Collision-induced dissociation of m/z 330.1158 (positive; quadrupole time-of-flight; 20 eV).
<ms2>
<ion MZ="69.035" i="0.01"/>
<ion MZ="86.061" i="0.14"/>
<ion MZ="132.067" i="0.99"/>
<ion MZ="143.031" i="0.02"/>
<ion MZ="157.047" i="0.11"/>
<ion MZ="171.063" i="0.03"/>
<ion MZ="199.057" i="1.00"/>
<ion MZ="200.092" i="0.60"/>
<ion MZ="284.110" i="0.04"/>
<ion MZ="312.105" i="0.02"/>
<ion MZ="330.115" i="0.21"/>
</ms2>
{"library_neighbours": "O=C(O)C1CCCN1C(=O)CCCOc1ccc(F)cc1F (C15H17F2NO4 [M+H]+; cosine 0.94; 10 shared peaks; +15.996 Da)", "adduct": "[M+H]+", "candidate_formulas": "C15H17F2NO5 (+3.2 ppm), C12H24ClNO5S (+6.5 ppm), C10H15F4N5O3 (-7.8 ppm), C14H15N7OS (+8.0 ppm), C13H17ClFN5O2 (+9.2 ppm); 56 CHNOPSFCl formulas within 10 ppm", "formula": "C15H17F2NO5", "fragments": "199.057 C10H9F2O2+, 132.067 C5H10NO3+, 86.061 C4H8NO+", "groups": "carboxylic acid; amide; benzene ring; morpholine; aryl fluoride", "smiles": "O=C(O)C1COCCN1C(=O)CCCOc1ccc(F)cc1F"}
